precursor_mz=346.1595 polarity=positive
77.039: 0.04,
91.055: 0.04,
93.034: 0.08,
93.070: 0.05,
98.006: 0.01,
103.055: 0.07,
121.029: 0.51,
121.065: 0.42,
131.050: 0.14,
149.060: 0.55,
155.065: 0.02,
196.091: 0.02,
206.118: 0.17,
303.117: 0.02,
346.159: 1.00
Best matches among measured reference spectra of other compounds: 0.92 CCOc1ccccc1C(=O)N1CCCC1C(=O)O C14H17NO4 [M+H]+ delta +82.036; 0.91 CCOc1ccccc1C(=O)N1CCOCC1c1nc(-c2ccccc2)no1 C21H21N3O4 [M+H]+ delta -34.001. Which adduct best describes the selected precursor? [M+H]+. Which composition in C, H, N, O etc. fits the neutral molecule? C18H23N3O2S. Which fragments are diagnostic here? 77.039 = phenyl. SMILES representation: c1(CN2CCCN(C(=O)c3ccccc3OCC)CC2)cscn1. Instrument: Bruker timsTOF Pro 2. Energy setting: stepped 20/40/60 eV. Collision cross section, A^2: 175.8.
